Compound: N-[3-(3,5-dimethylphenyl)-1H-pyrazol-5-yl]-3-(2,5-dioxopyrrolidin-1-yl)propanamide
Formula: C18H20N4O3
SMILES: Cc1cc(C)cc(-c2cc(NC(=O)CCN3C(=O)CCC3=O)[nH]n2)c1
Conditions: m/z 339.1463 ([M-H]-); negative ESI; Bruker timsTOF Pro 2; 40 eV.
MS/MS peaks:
INTENSE, > 30 %: 186.1034	98.0248
MODERATE, 5–30 %: 240.1140	212.0825
